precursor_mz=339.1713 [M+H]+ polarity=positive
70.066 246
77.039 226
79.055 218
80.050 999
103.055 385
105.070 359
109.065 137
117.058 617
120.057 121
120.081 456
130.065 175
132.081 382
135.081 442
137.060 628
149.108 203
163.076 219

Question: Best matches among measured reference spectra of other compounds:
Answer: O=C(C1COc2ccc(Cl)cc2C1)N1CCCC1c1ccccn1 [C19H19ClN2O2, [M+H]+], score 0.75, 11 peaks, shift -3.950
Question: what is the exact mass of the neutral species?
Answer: 338.1630
Question: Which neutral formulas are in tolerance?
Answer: C13H22N8OS (+0.9 ppm), C20H22N2O3 (+2.9 ppm), C17H26N2O3S (-7.1 ppm); 45 CHNOPSFCl formulas within 10 ppm
Question: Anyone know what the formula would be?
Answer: C20H22N2O3
Question: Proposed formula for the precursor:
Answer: C20H23N2O3+
Question: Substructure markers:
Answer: 77.039 = phenyl, 70.066 = pyrrolinium (proline/pyrrolidine immonium)
Question: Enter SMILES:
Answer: COc1ccc2c(c1)OCC(C(=O)N1CCCC1c1ccccn1)C2
Question: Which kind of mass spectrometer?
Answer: Bruker timsTOF Pro 2
Question: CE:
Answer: 60 eV
Question: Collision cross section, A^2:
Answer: 174.7
